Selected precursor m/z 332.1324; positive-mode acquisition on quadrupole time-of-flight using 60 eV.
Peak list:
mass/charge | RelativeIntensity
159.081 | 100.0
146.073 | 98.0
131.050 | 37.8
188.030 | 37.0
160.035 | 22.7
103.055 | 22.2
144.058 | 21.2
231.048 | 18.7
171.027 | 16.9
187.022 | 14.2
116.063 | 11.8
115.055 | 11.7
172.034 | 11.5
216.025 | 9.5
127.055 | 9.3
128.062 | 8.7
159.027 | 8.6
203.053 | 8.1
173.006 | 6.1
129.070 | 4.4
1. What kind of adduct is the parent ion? [M+H]+
2. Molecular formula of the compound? C18H21NO3S
3. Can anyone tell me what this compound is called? 4-(4-methoxyphenyl)-5-methyl-N-(oxan-4-yl)thiophene-2-carboxamide
4. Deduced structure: COc1ccc(-c2cc(C(=O)NC3CCOCC3)sc2C)cc1
